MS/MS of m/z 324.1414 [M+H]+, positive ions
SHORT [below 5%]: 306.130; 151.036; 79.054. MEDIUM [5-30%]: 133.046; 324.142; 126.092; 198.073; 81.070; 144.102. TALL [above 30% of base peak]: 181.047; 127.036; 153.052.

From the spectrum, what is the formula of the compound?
C17H19F2NO3
Best-matching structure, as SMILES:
O=C(O)C1CCC(NC(=O)C2CC2c2c(F)cccc2F)CC1
Instrument:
Bruker timsTOF Pro 2
CE:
stepped 20/40/60 eV
Collision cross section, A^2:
174.6
